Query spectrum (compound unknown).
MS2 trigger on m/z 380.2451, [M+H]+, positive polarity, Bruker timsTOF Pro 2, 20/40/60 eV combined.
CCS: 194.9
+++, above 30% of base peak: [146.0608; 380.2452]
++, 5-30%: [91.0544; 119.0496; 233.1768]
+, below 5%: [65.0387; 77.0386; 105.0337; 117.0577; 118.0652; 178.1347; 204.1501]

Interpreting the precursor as [M+H]+ gives M = 380.2451 - 1.0073, i.e. 379.2378 Da.
Accurate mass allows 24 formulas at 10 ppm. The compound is C22H29N5O (+1.6 ppm, 11 rings plus double bonds).
Key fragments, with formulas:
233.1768 C13H21N4+, loss of C9H9NO
146.0608 C9H8NO+, loss of C13H22N4
119.0496 C8H7O+, loss of C14H23N5
91.0544 C7H7+, loss of C15H23N5O; benzyl/tropylium
Which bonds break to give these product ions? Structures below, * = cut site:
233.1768 *N1CCCC(c2n[nH]c(C3CCCCC3)n2)C1
146.0608 *Cc1ccc(OC)c(C#N)c1
119.0496 *Cc1ccc(OC)c(*)c1
Confirmed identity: 5-{[3-(5-cyclohexyl-1H-1,2,4-triazol-3-yl)piperidin-1-yl]methyl}-2-methoxybenzonitrile, C22H29N5O, COc1ccc(CN2CCCC(c3n[nH]c(C4CCCCC4)n3)C2)cc1C#N
